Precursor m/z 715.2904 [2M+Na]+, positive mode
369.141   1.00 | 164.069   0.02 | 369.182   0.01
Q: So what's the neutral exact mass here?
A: 346.1504
Q: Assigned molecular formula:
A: C16H21F3N2O3
Q: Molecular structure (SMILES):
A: CC(NC(=O)N(C)Cc1ccc(OC(F)(F)F)cc1)C1CCCO1
Q: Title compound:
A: 1-methyl-3-[1-(oxolan-2-yl)ethyl]-1-{[4-(trifluoromethoxy)phenyl]methyl}urea
Q: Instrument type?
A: Bruker timsTOF Pro 2
Q: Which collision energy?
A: 60 eV
Q: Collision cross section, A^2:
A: 252.6
